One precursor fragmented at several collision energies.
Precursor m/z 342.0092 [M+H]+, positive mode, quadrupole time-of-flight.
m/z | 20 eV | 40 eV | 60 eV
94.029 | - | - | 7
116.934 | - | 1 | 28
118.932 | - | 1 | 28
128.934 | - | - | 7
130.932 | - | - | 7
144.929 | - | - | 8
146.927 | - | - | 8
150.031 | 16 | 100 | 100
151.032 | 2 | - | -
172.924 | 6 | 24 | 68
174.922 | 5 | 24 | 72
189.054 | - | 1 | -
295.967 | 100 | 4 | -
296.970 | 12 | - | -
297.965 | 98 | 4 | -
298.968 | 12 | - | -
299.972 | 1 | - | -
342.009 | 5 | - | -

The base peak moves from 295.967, C10H7BrN3O3+, at the lowest energy to 150.031, C6H4N3O2+, at the highest.
- Exercise: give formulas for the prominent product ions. 295.967 C10H7BrN3O3+, 172.924 C5H2BrO2+, 150.031 C6H4N3O2+, 116.934 C3H2Br+
- What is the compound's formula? C12H12BrN3O4
- Deduced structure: CCOC(=O)c1cn(C)nc1NC(=O)c1occc1Br
